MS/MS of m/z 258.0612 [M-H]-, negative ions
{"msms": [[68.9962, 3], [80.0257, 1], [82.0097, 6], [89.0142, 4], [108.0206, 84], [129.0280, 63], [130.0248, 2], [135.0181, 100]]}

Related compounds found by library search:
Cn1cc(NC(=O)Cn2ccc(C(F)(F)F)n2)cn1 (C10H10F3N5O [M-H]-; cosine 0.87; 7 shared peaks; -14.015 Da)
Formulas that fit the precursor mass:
C9H8F3N5O (+1.5 ppm), C10H13NO7 (-2.8 ppm), C6H15ClFN5OS (+5.7 ppm), C11H9N5O3 (-8.0 ppm); 22 CHNOPSFCl formulas within 10 ppm
Give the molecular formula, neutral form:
C9H8F3N5O
Exercise: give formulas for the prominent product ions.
135.0181 C4H2F3N2-, 108.0206 C4H2N3O-, 89.0142 C5HN2-
Annotation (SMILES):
C(F)(F)(F)c1ccn(CC(=O)Nc2cn[nH]c2)n1
Library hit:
N-(1H-pyrazol-4-yl)-2-[3-(trifluoromethyl)-1H-pyrazol-1-yl]acetamide
Instrument:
Bruker timsTOF Pro 2
Which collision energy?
40 eV
Collision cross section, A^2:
151.8
